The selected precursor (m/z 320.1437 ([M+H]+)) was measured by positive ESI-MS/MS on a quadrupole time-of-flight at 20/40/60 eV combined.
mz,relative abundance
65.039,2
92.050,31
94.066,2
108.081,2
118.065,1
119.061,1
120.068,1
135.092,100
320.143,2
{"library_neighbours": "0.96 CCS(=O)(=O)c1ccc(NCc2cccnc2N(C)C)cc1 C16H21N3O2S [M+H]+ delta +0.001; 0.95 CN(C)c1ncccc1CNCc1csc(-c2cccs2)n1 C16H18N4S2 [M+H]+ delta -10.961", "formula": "C16H21N3O2S", "precursor_ion": "C16H22N3O2S+", "fragments": "135.092 C8H11N2+, 92.050 C6H6N+", "smiles": "CCS(=O)(=O)c1ccccc1NCc1cccnc1N(C)C"}
